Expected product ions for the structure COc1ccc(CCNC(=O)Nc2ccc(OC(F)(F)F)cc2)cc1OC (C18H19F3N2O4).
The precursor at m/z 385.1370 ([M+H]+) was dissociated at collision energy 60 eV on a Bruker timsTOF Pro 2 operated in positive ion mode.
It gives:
strong (>30%): 79.054 103.054 105.070 107.050 121.065 134.073 135.044 150.068 165.091
medium (5-30%): 77.038 91.054 118.041 119.050 120.057 131.050 133.065 138.068 149.060
